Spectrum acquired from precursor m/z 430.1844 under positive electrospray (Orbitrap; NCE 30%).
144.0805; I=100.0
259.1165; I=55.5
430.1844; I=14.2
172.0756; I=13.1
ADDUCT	[M+H]+
FORMULA	C22H22F3N5O
PRECURSOR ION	C22H23F3N5O+
RDBE	13
GROUPS	amide, benzene ring, indole, pyrrolidine, pyrimidine, trifluoromethyl
SMILES	Cn1cc(CC(=O)N2CC3CN(c4nccc(C(F)(F)F)n4)CC3C2)c2ccccc21
